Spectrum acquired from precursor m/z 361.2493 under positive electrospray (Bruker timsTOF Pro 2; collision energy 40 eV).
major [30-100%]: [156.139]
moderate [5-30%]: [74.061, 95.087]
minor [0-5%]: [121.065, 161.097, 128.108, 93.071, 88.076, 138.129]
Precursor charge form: [M+H]+. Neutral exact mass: 360.2413. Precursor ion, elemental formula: C21H33N2O3+. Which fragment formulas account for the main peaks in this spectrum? 156.139 C9H18NO+, 121.065 C8H9O+, 95.087 C7H11+, 74.061 C3H8NO+. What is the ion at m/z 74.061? C3H8NO+. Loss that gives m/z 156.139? C12H15NO2. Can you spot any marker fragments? 121.065 = methoxybenzyl. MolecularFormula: C21H32N2O3. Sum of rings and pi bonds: 7. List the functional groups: methoxy, urea, benzene ring. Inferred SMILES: COc1ccc(CC(C)CNC(=O)N2CCOCC(C3CCC3)C2)cc1.
